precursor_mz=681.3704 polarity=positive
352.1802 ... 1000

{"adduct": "[2M+Na]+", "neutral_mass": "329.1903", "formula": "C19H24FN3O", "instrument": "Bruker timsTOF Pro 2", "collision_energy": "stepped 20/40/60 eV", "ccs": "248.0"}
